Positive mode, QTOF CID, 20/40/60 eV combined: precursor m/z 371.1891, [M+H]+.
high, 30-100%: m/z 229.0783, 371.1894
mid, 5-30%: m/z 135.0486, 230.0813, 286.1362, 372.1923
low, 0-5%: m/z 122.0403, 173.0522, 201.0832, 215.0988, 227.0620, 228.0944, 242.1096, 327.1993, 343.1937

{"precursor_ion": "C20H24FN4O2+", "formula": "C20H23FN4O2", "rdbe": "11", "smiles": "CCN1CCCN(C(=O)c2nn(-c3ccccc3F)c3c2CCC3)CC1=O"}
